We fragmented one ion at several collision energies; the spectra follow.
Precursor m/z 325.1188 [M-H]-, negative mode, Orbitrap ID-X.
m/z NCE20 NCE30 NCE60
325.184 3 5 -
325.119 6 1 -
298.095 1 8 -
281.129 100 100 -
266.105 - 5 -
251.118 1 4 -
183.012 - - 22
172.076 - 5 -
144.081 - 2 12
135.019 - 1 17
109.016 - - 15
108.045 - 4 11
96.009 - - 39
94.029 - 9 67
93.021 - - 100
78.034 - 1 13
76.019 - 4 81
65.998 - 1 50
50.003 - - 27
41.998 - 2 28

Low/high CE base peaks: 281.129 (C17H17N2O2-) / 93.021 (C5H3NO-).
FRAGMENTS	281.129 C17H17N2O2-; 144.081 C10H10N-; 135.019 C6H3N2O2-; 109.016 C5H3NO2-; 108.045 C6H6NO-; 94.029 C5H4NO-; 93.021 C5H3NO-; 78.034 C5H4N-
FORMULA	C18H18N2O4
SMILES	COc1cc(C(=O)O)nc(C(=O)NCC2(c3ccccc3)CC2)c1
